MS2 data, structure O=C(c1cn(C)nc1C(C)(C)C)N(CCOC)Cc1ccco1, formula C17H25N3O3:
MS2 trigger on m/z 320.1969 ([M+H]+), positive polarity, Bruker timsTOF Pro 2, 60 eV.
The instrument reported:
strong (>30%): 81.034 [C5H5O+] 82.029 [C4H4NO+] 109.040 [C5H5N2O+]
medium (5-30%): 96.068 106.065 [C7H8N+] 121.076 [C7H9N2+] 122.084 [C7H10N2+] 123.056 123.092 [C7H11N2+] 138.067 165.103 [C9H13N2O+] 194.129 [C10H16N3O+]
